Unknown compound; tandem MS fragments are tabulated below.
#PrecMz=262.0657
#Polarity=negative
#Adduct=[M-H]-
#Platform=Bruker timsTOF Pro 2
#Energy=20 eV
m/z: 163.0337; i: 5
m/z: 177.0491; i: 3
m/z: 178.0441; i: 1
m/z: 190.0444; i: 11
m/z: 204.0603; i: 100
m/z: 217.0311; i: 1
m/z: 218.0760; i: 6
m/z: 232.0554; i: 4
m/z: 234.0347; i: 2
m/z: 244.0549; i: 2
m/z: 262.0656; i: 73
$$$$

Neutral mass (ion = [M-H]-): 262.0657 + 1.0073 = 263.0730 Da.
Mass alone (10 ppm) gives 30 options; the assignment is C12H13N3O2S, error +0.5 ppm, RDBE 8.
Candidate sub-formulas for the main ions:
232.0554 C11H10N3OS-, loss of formaldehyde (CH2O)
218.0760 C11H12N3S-, loss of carbon dioxide (CO2)
204.0603 C10H10N3S-, loss of C2H2O2
190.0444 C9H8N3S-, loss of C3H4O2
163.0337 C8H7N2S-, loss of C4H5NO2
Proposed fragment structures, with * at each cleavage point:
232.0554 *CC(Nc1ncnc2sc(CC)cc12)C(*)=O
218.0760 *CCC(*)Nc1ncnc2sc(CC)cc12
204.0603 *CC(*)Nc1ncnc2sc(CC)cc12
190.0444 *C(*)Nc1ncnc2sc(CC)cc12
Pretty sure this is CCc1cc2c(NC3CCOC3=O)ncnc2s1 - formula checks out as C12H13N3O2S.
